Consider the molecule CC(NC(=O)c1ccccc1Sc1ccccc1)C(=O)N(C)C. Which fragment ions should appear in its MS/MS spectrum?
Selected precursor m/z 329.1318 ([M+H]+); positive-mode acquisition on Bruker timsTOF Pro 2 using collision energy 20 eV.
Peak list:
99.067(14) C5H9NO+
213.032(100)
213.039(63) C13H9OS+
216.051(11)
267.031(13)
CCS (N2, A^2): 258.1
